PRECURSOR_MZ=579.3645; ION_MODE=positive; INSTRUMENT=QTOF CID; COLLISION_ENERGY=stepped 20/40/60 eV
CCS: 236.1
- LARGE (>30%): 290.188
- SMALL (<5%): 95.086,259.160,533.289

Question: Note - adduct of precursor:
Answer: [2M+H]+
Question: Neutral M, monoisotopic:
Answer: 289.1790
Question: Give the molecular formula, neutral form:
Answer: C16H23N3O2
Question: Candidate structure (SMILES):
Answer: CN1CCCC2(CCN(C(=O)c3cccc(=O)n3C)C2)C1
